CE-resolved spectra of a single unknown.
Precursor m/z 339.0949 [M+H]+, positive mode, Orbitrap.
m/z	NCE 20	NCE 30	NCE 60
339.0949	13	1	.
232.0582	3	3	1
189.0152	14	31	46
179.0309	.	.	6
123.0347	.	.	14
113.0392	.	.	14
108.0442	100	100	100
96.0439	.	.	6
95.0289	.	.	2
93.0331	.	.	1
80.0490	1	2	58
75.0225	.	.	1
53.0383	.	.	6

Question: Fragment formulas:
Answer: 189.0152 C8H4F3O2+; 108.0442 C6H6NO+; 80.0490 C5H6N+
Question: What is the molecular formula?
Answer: C16H13F3N2O3
Question: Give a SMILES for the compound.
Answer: O=C(c1ccc(OC(F)(F)F)cc1)N1CCOc2ncccc2C1
